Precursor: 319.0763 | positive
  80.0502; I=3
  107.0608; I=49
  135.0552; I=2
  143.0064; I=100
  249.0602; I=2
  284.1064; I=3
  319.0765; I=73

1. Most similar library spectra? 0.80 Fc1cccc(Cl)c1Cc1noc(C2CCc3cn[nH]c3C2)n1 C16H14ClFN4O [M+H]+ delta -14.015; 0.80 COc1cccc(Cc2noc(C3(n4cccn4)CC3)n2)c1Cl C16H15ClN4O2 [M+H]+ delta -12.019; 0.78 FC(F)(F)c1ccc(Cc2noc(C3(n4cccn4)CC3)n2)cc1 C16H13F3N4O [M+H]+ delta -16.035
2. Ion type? [M+H]+
3. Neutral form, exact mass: 318.0684
4. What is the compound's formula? C15H12ClFN4O
5. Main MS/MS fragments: 284.1064 C15H13FN4O+; 143.0064 C7H5ClF+; 107.0608 C6H7N2+
6. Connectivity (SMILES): Fc1ccc(Cc2noc(C3(n4cccn4)CC3)n2)cc1Cl
7. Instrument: Bruker timsTOF Pro 2
8. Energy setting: 20 eV
9. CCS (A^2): 170.3
